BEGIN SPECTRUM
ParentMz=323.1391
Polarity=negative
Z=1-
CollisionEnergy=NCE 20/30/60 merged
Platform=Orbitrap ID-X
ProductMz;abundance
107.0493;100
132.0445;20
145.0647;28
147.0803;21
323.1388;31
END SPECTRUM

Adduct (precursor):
[M-H]-
Possible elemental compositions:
C7H20F4N8S (-1.2 ppm), C12H17FN8O2 (+1.6 ppm), C9H18F2N8O3 (-1.9 ppm), C19H20N2O3 (-3.1 ppm), C13H25ClN2O5 (+3.6 ppm); 21 CHNOPSFCl formulas within 5 ppm
Give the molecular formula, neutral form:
C19H20N2O3
Main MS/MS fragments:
145.0647 C10H9O-, 132.0445 C8H6NO-, 107.0493 C7H7O-
Predicted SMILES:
Cc1ccc(OCC(=O)NN=C2CCOc3c(C)cccc32)cc1
Name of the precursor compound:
N'-(8-methyl-2,3-dihydro-4H-chromen-4-ylidene)-2-(4-methylphenoxy)acetohydrazide
